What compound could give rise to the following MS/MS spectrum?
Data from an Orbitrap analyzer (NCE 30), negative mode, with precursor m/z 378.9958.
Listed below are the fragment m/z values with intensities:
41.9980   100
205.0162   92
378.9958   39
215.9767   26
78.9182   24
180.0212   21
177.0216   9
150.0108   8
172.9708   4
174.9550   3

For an [M-H]- ion, the uncharged species has mass 378.9958 + 1.0073 = 380.0031 Da.
Allowing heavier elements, C15H14BrClN4O fits at -2.3 ppm (RDBE 10).
MS2 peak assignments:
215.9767 C6H7BrN3O-, loss of C9H6ClN
205.0162 C10H6ClN2O-, loss of C5H7BrN2
172.9708 C5H6BrN2-, loss of C10H7ClN2O
150.0108 C8H5ClN-, loss of C7H8BrN3O
78.9182 Br-, loss of C15H13ClN4O; bromide
41.9980 CNO-, loss of C14H13BrClN3; cyanate
Parts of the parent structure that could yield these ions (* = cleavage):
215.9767 *NC(=O)c1nn(C)c(C)c1Br
205.0162 *C(=O)NCc1cc2cc(Cl)ccc2[nH]1
172.9708 *c1nn(C)c(C)c1Br
150.0108 *c1cc2cc(Cl)ccc2[nH]1
What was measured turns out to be Cc1c(Br)c(C(=O)NCc2cc3cc(Cl)ccc3[nH]2)nn1C, i.e. C15H14BrClN4O.
